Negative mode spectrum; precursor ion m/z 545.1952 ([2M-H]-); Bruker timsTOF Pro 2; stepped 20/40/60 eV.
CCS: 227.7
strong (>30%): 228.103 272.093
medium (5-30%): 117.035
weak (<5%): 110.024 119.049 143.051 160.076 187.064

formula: C15H15NO4
fragments: 272.093 C15H14NO4-; 228.103 C14H14NO2-; 117.035 C8H5O-
smiles: CC(NC(=O)C1CC1C(=O)O)c1cc2ccccc2o1
